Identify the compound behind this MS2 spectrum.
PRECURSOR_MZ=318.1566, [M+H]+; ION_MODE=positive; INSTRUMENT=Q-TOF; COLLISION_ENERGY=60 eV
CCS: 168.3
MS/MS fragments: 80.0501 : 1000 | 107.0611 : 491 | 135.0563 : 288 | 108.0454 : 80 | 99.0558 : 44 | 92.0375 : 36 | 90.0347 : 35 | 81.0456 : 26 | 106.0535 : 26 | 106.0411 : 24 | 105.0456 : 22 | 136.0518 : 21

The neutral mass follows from [M+H]+ as 318.1566 - 1.0073 = 317.1493 Da.
31 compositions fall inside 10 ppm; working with C15H19N5O3 (+1.7 ppm; RDBE 9).
Formulas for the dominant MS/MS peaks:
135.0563 C7H7N2O+, loss of C8H13N3O2
108.0454 C6H6NO+, loss of C9H14N4O2
107.0611 C6H7N2+, loss of C9H13N3O3
99.0558 C4H7N2O+, loss of C11H13N3O2
92.0375 C5H4N2+, loss of C10H16N3O3
90.0347 C6H4N+, loss of C9H16N4O3
Suggested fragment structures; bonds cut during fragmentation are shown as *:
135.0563 *C(=O)c1c[nH]nc1C1CC1
107.0611 *c1c[nH]nc1C1CC1
99.0558 *Oc1cnn(C)c1
The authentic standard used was 3-cyclopropyl-N-[(3S,4S)-4-[(1-methyl-1H-pyrazol-4-yl)oxy]oxolan-3-yl]-1H-pyrazole-4-carboxamide, C15H19N5O3, SMILES Cn1cc(OC2COCC2NC(=O)c2c[nH]nc2C2CC2)cn1.
